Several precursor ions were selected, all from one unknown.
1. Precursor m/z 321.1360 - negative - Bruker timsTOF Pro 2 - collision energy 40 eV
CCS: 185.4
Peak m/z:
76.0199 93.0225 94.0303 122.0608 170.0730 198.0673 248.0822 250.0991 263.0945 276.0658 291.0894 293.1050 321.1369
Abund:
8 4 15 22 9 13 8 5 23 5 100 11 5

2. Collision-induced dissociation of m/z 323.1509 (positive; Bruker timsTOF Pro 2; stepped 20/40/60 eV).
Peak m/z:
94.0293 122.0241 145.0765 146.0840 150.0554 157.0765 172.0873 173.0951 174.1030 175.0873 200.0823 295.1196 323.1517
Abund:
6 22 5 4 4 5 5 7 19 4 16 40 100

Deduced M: 322.1433 from 321.1360 as [M-H]-, 322.1436 from 323.1509 as [M+H]+.
{"formula": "C18H18N4O2", "fragments": "from the [M-H]- precursor, 291.0894 C16H11N4O2-; 263.0945 C15H11N4O-; 198.0673 C11H8N3O-; 122.0608 C7H8NO-; 94.0303 C5H4NO-", "name": "6-ethoxy-N-[3-(1-methyl-1H-imidazol-2-yl)phenyl]pyridine-3-carboxamide", "smiles": "CCOc1ccc(C(=O)Nc2cccc(-c3nccn3C)c2)cn1"}
